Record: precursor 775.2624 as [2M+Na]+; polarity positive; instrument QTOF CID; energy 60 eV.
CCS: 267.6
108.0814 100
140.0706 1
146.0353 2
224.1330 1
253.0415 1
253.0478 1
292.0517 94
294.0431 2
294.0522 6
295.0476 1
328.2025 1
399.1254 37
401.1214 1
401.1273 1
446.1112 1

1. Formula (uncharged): C21H20N4OS
2. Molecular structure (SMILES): Cc1ccc(CNC(=O)c2cn(-c3ccccc3)nc2-c2cccs2)n1C
